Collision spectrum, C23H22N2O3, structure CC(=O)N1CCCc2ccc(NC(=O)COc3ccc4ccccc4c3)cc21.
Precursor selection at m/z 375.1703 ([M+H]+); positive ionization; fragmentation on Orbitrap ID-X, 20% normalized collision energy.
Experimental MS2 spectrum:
157.0648[4] [C11H9O+]
189.1023[5] [C11H13N2O+]
191.1179[29] [C11H15N2O+]
203.1180[97] [C12H15N2O+]
231.1133[7] [C13H15N2O2+]
232.1207[2] [C13H16N2O2+]
333.1600[18] [C21H21N2O2+]
357.1597[11] [C23H21N2O2+]
375.1706[100] [C23H23N2O3+]
